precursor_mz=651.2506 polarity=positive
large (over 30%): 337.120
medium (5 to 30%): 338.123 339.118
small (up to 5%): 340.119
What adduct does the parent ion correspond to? [2M+Na]+
Theoretical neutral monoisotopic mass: 314.1300
Molecular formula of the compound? C14H22N2O4S
Instrument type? Bruker timsTOF Pro 2
Energy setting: 40 eV
Collision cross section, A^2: 259.7
